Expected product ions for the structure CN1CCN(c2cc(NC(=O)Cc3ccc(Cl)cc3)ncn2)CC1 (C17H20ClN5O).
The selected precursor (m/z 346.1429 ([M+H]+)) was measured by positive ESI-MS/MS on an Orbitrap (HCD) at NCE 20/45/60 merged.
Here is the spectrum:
137.0819 100 C6H9N4+
346.1421 95 C17H21ClN5O+
289.0851 29 C14H14ClN4O+
110.0710 23 C5H8N3+
194.1398 13 C9H16N5+
163.0976 7 C8H11N4+
138.0659 7 C6H8N3O+
125.0149 6 C7H6Cl+
150.1022 5 C8H12N3+
84.0805 4 C5H10N+
58.0649 3 C3H8N+
